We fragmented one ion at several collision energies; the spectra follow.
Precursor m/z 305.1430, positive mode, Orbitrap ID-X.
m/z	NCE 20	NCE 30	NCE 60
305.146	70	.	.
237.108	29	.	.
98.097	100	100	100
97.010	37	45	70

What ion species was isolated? [M+H]+. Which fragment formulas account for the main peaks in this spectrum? 98.097 C6H12N+; 97.010 C5H5S+. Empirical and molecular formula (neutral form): C15H20N4OS. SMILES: O=C(NCc1cccs1)N1CCC(Cn2ccnc2)CC1.
